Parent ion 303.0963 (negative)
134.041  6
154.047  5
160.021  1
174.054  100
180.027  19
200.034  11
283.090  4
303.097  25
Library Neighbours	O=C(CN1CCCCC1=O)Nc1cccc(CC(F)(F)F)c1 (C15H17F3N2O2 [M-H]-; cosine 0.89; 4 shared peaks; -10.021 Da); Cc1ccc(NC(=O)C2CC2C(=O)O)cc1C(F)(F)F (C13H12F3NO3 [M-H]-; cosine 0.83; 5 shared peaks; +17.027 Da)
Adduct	[M-H]-
Neutral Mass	304.1035
Candidate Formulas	C13H15F3N2O3 (+0.3 ppm), C18H18ClFO (+1.8 ppm), C13H18F2N2O2S (-7.0 ppm), C12H21N2O3PS (+8.3 ppm); 48 CHNOPSFCl formulas within 10 ppm
Formula	C13H15F3N2O3
Fragments	283.090 C13H13F2N2O3-; 200.034 C9H5F3NO-; 180.027 C9H4F2NO-; 174.054 C8H7F3N-; 154.047 C8H6F2N-; 134.041 C8H5FN-
Smiles	O=C(Nc1cccc(CC(F)(F)F)c1)C(=O)N(C)CCO
Instrument	Bruker timsTOF Pro 2
Collision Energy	stepped 20/40/60 eV
Ccs	167.9
